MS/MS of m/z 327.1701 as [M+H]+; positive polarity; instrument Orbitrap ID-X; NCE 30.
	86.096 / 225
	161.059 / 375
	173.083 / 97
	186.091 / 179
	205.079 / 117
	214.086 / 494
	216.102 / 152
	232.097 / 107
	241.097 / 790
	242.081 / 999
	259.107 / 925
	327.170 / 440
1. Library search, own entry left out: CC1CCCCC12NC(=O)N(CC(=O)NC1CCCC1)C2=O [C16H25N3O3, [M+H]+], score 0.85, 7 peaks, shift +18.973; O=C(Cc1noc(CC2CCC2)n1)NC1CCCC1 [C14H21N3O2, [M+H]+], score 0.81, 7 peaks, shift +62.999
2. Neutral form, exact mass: 326.1630
3. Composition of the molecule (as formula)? C19H22N2O3
4. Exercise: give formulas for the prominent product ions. 259.107 C14H15N2O3+, 242.081 C14H12NO3+, 241.097 C14H13N2O2+, 216.102 C13H14NO2+, 214.086 C13H12NO2+, 186.091 C12H12NO+, 173.083 C11H11NO+, 86.096 C5H12N+
5. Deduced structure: CC1Cc2cc(-c3cc(CC(=O)NC4CCCC4)no3)ccc2O1
